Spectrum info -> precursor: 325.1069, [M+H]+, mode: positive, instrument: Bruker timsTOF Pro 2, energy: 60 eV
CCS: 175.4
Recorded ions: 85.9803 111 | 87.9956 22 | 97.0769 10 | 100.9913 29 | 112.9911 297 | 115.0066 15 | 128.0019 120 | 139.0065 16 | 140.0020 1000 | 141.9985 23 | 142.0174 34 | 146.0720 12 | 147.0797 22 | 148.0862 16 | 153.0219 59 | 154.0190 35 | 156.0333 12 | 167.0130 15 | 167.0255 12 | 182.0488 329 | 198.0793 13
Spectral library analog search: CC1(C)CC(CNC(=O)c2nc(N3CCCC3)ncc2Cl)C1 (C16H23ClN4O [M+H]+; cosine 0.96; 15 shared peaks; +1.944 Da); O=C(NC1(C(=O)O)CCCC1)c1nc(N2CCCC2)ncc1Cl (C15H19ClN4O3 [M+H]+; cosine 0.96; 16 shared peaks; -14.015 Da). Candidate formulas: C15H12F4N4 (-0.6 ppm), C10H18FN4O5P (-0.8 ppm), C14H17ClN4O3 (+2.2 ppm); 71 CHNOPSFCl formulas within 10 ppm. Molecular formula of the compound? C14H17ClN4O3. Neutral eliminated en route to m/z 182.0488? C6H9NO3. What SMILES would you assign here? O=C(NC1(C(=O)O)CCC1)c1nc(N2CCCC2)ncc1Cl.
